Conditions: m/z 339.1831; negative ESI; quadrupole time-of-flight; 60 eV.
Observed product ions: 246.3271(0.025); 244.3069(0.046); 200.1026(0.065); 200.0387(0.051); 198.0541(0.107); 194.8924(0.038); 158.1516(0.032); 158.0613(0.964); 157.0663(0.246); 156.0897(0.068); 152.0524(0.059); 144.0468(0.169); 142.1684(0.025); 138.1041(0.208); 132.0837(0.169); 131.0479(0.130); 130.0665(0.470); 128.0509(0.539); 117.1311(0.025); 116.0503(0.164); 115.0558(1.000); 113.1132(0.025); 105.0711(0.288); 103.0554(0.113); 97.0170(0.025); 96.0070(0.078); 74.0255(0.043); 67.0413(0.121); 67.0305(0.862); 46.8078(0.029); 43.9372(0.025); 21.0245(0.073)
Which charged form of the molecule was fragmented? [M-H]-. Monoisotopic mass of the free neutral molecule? 340.1899. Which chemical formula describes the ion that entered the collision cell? C19H23N4O2-. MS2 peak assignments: 158.0613 C10H8NO-; 130.0665 C9H8N-; 128.0509 C9H6N-; 115.0558 C9H7-; 67.0305 C3H3N2-. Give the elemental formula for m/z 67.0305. C3H3N2-. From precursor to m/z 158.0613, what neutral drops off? C9H15N3O. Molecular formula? C19H24N4O2. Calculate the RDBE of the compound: 10. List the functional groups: amide, benzene ring, pyrazole. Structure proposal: CC(=O)N1Cc2ccccc2CC1C(=O)NCC(C)Cn1cccn1.
